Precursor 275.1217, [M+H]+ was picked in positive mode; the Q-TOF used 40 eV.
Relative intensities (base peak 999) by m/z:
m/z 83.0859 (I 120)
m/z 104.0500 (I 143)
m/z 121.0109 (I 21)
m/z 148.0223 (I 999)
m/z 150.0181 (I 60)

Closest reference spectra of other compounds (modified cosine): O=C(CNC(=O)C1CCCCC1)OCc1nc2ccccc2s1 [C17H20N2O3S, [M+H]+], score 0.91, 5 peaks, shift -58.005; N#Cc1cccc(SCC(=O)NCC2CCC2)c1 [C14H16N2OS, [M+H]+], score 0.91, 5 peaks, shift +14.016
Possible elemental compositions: C15H18N2OS (+1.6 ppm), C12H19FN2O2S (-2.6 ppm), C17H19ClO (+7.2 ppm); 27 CHNOPSFCl formulas within 10 ppm
Top-ranked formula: C15H18N2OS
Identify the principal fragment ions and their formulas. 148.0223 C8H6NS+, 104.0500 C7H6N+, 83.0859 C6H11+
Determine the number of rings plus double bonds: 8
Structural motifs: amide; nitrile; thioether; benzene ring
SMILES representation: N#Cc1cccc(SCC(=O)NC2CCCCC2)c1
